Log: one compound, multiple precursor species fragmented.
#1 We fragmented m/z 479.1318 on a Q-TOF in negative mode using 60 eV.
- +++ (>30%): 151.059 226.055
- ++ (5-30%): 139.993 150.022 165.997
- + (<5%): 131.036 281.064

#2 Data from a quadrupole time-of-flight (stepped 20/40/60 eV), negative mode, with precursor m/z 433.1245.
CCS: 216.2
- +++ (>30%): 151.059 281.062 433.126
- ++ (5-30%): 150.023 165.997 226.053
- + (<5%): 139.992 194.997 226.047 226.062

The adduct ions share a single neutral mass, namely 434.1336 from 479.1318 as [M+HCOO]-; 434.1318 from 433.1245 as [M-H]-.
formula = C21H26N2O4S2
fragments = from the [M+HCOO]- precursor, 226.055 C10H12NO3S-; 165.997 C7H4NO2S-; 151.059 C9H11S-; 150.022 C4H8NO3S-; 139.993 C6H4O2S-
smiles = O=C(NCc1ccc(S(=O)(=O)N2CCOCC2)cc1)c1cc2c(s1)CCCCC2
